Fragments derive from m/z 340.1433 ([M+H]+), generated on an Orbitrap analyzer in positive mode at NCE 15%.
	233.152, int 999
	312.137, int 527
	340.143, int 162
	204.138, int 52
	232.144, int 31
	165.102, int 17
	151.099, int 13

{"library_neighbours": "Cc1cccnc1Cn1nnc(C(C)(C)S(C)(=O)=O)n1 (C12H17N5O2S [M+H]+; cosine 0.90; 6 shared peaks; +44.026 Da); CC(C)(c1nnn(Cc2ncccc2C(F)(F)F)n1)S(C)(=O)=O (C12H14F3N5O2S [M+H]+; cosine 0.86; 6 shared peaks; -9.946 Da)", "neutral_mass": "339.1365", "candidate_formulas": "C13H23ClFN3O4 (-0.3 ppm), C14H21N5O3S (-1.4 ppm), C22H17N3O (-3.4 ppm), C15H22N3O4P (+3.6 ppm); 22 CHNOPSFCl formulas within 5 ppm", "formula": "C14H21N5O3S", "name": "2-{[5-(2-methanesulfonylpropan-2-yl)-2H-1,2,3,4-tetrazol-2-yl]methyl}-4-methoxy-3,5-dimethylpyridine", "smiles": "COc1c(C)cnc(Cn2nnc(C(C)(C)S(C)(=O)=O)n2)c1C"}
